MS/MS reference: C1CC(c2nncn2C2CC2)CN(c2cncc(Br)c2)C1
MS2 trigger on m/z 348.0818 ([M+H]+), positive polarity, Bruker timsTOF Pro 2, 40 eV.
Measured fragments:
{'136.0872': 25 [C7H10N3+]; '162.1028': 12 [C9H12N3+]; '164.1185': 23 [C9H14N3+]; '198.9870': 100 [C7H8BrN2+]; '210.9871': 11 [C8H8BrN2+]; '225.0021': 7 [C9H10BrN2+]; '238.0108': 46 [C10H11BrN2+]; '239.0036': 5; '306.0340': 10 [C12H13BrN5+]; '307.0416': 4 [C12H14BrN5+]; '348.0822': 26 [C15H19BrN5+]}
Collision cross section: 175.3
